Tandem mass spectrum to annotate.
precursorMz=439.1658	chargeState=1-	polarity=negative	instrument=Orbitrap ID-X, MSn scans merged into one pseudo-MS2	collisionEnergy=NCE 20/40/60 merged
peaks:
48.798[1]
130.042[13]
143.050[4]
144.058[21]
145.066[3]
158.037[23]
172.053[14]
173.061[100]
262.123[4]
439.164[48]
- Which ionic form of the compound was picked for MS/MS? [M-H]-
- Chemical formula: C27H24N2O4
- Best-matching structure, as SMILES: Cc1cc(O)cc(C)c1C=C1C(=O)N(Cc2ccccc2)C(=O)N(Cc2ccccc2)C1=O
